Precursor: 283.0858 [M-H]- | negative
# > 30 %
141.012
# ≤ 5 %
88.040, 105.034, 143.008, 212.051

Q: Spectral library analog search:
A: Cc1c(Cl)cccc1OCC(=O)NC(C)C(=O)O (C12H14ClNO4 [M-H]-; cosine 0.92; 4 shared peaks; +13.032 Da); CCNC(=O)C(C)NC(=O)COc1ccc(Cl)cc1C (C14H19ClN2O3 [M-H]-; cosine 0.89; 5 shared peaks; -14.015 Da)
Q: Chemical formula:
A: C13H17ClN2O3
Q: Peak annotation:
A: 141.012 C7H6ClO-
Q: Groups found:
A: amide, benzene ring, aryl chloride
Q: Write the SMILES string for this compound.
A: c1cc(OCC(=O)NC(C)C(=O)NC)c(C)cc1Cl
Q: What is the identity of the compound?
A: 2-[2-(4-chloro-2-methylphenoxy)acetamido]-N-methylpropanamide
Q: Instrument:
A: Bruker timsTOF Pro 2
Q: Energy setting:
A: 40 eV
Q: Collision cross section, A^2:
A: 166.0
